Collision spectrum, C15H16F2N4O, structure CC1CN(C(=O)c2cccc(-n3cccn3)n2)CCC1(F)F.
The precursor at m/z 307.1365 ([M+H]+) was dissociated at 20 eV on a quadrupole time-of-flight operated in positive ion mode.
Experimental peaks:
**big peaks, over 30%** 201.0774	287.1304	307.1369
**mid-size peaks, 5 to 30%** 99.0609	144.0559	172.0509	267.1245
**small peaks, up to 5%** 162.0666	189.0777
CCS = 169.2
